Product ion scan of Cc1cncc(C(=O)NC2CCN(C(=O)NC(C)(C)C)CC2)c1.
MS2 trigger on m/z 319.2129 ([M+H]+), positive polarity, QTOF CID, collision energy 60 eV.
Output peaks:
picco 82.066 int. 2 = C5H8N+
picco 84.082 int. 9 = C5H10N+
picco 92.051 int. 100 = C6H6N+
picco 94.066 int. 18 = C6H8N+
picco 120.046 int. 49 = C7H6NO+
picco 122.061 int. 3 = C7H8NO+
picco 137.072 int. 38 = C7H9N2O+
